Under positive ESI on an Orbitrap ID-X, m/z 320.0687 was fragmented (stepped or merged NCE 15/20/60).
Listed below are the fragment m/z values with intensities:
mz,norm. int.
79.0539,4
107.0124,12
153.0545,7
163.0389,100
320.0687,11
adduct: [M+H]+
neutral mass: 319.0611
precursor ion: C16H15ClNO4+
formula: C16H14ClNO4
smiles: COc1ccc(Cl)cc1NC(=O)c1ccc2c(c1)OCCO2
